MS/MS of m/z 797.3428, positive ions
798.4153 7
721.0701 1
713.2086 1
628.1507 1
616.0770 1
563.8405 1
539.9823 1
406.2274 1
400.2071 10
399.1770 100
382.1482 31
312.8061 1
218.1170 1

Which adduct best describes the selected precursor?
[2M+H]+
Best-fit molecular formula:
C17H21F3N6O2
Instrument:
Bruker timsTOF Pro 2
Energy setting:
20 eV
Collision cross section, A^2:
281.2
